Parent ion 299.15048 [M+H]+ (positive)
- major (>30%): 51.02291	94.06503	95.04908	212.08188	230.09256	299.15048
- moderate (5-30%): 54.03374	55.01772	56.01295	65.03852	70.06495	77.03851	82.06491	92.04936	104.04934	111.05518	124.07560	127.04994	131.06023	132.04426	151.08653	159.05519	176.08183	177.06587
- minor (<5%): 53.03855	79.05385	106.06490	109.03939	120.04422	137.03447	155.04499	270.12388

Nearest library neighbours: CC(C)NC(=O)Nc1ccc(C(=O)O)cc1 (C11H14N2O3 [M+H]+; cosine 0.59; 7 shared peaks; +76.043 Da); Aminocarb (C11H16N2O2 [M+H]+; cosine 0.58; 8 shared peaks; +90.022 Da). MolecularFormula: C16H18N4O2. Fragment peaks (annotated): 230.09256 C12H12N3O2+, 212.08188 C12H10N3O+, 176.08183 C9H10N3O+, 111.05518 C5H7N2O+, 94.06503 C6H8N+, 92.04936 C6H6N+, 65.03852 C5H5+, 51.02291 C4H3+. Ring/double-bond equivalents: 10. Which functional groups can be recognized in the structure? amide; secondary amine; benzene ring; pyrrolidine. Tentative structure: O=C(Cc1noc(C2CC23CCNC3)n1)Nc1ccccc1. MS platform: Orbitrap ID-X, MSn scans merged into one pseudo-MS2. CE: merged NCE 20/30/40/60.
